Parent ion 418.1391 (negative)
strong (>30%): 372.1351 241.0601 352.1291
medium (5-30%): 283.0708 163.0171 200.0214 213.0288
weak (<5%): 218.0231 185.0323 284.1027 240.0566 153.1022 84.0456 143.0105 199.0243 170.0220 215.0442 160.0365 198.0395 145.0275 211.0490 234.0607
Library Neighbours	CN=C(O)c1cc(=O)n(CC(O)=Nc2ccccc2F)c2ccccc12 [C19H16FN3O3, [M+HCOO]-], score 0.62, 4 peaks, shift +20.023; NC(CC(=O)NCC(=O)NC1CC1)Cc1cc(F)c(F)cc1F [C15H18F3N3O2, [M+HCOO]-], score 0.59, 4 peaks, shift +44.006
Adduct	[M+HCOO]-
Neutral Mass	373.1413
Candidate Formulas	C22H22ClF2N (0.0 ppm), C15H24FN5OS2 (+0.7 ppm), C17H19F4N3O2 (-1.2 ppm), C20H18F3N3O (+1.9 ppm), C12H22F3N5O3S (+3.6 ppm); 87 CHNOPSFCl formulas within 10 ppm
Formula	C17H19F4N3O2
Fragments	372.1351 C17H18F4N3O2-; 218.0231 C9H4F4NO-; 185.0323 C8H4F3N2-; 163.0171 C7H3F4-
Neutral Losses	CH2O2 (formic acid from the adduct) to 372.1351
Smiles	O=C(CNc1cc(C(F)(F)F)ccc1F)N1CCN(C(=O)C2CC2)CC1
Name	1-(4-cyclopropanecarbonylpiperazin-1-yl)-2-{[2-fluoro-5-(trifluoromethyl)phenyl]amino}ethan-1-one
Instrument	Bruker timsTOF Pro 2
Collision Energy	stepped 20/40/60 eV
Ccs	194.1
